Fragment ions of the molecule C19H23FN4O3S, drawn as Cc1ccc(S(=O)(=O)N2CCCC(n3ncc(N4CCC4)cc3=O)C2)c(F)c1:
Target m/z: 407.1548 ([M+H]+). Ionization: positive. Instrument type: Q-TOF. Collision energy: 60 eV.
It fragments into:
{"ions": [[82.0656, 5, "C5H8N+"], [83.0295, 12], [83.0726, 3, "C5H9N+"], [97.0449, 7, "C6H6F+"], [109.0453, 100, "C7H6F+"], [122.0479, 2, "C6H6N2O+"], [124.0511, 16], [125.0403, 54], [137.0517, 14], [152.0827, 17], [157.0128, 2, "C7H6FOS+"], [173.0075, 56, "C7H6FO2S+"], [175.0033, 3], [176.0828, 3]]}
Collision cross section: 193.5
